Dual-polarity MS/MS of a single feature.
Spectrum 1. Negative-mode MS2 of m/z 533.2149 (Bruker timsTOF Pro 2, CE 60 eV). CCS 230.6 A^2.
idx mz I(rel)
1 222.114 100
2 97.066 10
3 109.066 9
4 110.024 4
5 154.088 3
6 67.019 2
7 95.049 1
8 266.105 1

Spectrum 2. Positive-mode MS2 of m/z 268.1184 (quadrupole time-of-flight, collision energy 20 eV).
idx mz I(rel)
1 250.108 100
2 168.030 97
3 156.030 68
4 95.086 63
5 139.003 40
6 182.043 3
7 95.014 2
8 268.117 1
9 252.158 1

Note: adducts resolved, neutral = 267.1111 from 533.2149 as [2M-H]-; 267.1111 from 268.1184 as [M+H]+.
Give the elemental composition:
C13H17NO5
Give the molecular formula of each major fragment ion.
from the [2M-H]- precursor, 222.114 C12H16NO3-; 110.024 C5H4NO2-; 109.066 C7H9O-; 97.066 C6H9O-
Report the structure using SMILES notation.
O=C(O)c1ccc(C(=O)NCC2CCCCC2O)o1
